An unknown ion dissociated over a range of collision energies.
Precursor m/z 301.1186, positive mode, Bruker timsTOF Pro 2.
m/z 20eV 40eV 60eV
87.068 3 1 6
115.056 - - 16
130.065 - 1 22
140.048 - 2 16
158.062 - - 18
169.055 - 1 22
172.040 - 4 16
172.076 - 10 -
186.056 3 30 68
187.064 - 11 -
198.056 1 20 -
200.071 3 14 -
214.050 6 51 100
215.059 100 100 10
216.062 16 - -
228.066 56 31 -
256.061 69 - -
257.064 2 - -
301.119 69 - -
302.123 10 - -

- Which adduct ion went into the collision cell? [M+H-CH3OH]+
- Annotate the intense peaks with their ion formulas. 256.061 C14H10NO4+, 228.066 C13H10NO3+, 214.050 C12H8NO3+, 200.071 C12H10NO2+, 198.056 C12H8NO2+, 187.064 C11H9NO2+, 186.056 C11H8NO2+, 172.040 C10H6NO2+
- Top-ranked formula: C17H20N2O5
- Assigned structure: COCc1ccc(C(=O)Nc2cccc(OCC(=O)N(C)C)c2)o1
- What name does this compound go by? N-{3-[(dimethylcarbamoyl)methoxy]phenyl}-5-(methoxymethyl)furan-2-carboxamide
